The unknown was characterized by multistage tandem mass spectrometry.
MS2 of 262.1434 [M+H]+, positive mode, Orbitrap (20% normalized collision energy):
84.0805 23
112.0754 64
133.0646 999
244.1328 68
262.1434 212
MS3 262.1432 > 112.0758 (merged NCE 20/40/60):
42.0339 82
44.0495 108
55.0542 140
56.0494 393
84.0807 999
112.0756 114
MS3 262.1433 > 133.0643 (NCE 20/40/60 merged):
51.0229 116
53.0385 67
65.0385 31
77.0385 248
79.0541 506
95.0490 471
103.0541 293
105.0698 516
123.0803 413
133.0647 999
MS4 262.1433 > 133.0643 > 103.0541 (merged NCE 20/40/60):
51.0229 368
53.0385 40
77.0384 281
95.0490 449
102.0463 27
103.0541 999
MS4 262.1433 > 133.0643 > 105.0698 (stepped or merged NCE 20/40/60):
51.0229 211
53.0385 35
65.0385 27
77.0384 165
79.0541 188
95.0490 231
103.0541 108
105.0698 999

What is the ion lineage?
C15H20NO3+ -(C9H10O2)-> C6H10NO+
C15H20NO3+ -(C6H11NO2)-> C9H9O+ -(CH2O)-> C8H7+
C15H20NO3+ -(C6H11NO2)-> C9H9O+ -(CO)-> C8H9+
- What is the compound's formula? C15H19NO3
- Annotation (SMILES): Cc1cc(C)cc(C(=O)N2CCCC(C(=O)O)C2)c1
- What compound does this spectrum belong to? 1-(3,5-dimethylbenzoyl)piperidine-3-carboxylic acid
